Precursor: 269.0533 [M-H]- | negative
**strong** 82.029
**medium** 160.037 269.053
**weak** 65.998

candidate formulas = C15H8F2N2O (+0.4 ppm), C10H14N4OS2 (-1.2 ppm), C7H12F2N4O3S (+2.8 ppm), C12H9F3N2O2 (-3.8 ppm); 17 CHNOPSFCl formulas within 5 ppm
formula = C12H9F3N2O2
fragments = 160.037 C7H5F3N-; 82.029 C4H4NO-; 65.998 C3NO-
class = Benzenoids > Benzene and substituted derivatives > Anilides
name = leflunomide
smiles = Cc1oncc1C(=O)Nc1ccc(C(F)(F)F)cc1
instrument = Orbitrap ID-X
collision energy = 20% (normalized)
